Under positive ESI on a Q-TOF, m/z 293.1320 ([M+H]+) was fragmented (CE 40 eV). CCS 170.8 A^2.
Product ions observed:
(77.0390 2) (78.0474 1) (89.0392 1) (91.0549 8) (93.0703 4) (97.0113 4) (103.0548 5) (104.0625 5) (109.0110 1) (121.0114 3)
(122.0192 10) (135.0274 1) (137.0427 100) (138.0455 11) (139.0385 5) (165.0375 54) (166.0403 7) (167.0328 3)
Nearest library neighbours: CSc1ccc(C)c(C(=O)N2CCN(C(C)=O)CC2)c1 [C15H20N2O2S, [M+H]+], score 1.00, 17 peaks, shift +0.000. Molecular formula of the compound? C15H20N2O2S. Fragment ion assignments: 165.0375 C9H9OS+, 137.0427 C8H9S+, 122.0192 C7H6S+. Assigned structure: C1CCNC(=O)C(NC(=O)c2cc(SC)ccc2C)C1.
